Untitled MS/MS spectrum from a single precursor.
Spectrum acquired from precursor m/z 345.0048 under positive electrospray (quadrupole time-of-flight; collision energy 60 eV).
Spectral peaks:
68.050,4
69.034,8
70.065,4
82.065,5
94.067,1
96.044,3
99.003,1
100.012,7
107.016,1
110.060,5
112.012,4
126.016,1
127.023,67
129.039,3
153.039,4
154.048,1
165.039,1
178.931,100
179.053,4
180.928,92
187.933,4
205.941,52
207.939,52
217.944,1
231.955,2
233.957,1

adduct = [M+H]+
formula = C13H11BrF2N2O2
name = N-(5-bromo-2,4-difluorophenyl)-2-(3,5-dimethyl-1,2-oxazol-4-yl)acetamide
smiles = c1(Br)cc(NC(=O)Cc2c(C)noc2C)c(F)cc1F
